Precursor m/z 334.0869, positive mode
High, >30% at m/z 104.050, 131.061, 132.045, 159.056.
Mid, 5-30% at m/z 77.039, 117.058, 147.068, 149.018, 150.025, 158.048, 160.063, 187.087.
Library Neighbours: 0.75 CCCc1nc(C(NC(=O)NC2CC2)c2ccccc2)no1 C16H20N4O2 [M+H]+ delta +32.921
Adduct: [M+H]+
Candidate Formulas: C16H11N7S (-0.1 ppm), C15H15N3O4S (+3.9 ppm), C9H15ClF3N5O3 (-5.8 ppm), C11H19Cl2F2N3O2 (-7.9 ppm); 78 CHNOPSFCl formulas within 10 ppm
Formula: C15H15N3O4S
Fragments: 160.063 C9H8N2O+; 159.056 C9H7N2O+; 131.061 C8H7N2+; 77.039 C6H5+
Diagnostic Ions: 77.039 = phenyl
Groups: sulfone; methoxy; benzene ring; imidazole
Smiles: COc1ccc(-n2ccnc2S(=O)(=O)Cc2cc(C)on2)cc1
Instrument: Bruker timsTOF Pro 2
Collision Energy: 60 eV
